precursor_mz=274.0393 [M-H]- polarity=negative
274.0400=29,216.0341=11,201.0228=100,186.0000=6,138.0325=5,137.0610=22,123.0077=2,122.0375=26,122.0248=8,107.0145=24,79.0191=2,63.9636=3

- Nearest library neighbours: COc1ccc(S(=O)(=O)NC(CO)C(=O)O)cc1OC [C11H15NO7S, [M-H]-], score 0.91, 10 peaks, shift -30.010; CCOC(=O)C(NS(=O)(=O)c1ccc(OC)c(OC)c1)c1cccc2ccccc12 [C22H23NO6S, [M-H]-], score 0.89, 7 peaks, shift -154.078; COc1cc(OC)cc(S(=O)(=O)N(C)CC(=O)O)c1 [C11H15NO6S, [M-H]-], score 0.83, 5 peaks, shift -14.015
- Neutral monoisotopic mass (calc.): 275.0464
- Identify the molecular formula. C10H13NO6S
- Fragment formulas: 201.0228 C8H9O4S-, 137.0610 C8H9O2-, 122.0375 C7H6O2-
- The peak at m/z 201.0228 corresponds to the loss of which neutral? C2H3NO2
- Degree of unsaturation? 5
- Annotated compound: 2-(3,4-dimethoxybenzenesulfonamido)acetic acid
- Tentative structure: COc1ccc(S(=O)(=O)NCC(=O)O)cc1OC
- Which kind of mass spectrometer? Bruker timsTOF Pro 2
- Energy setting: stepped 20/40/60 eV
- CCS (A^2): 156.7
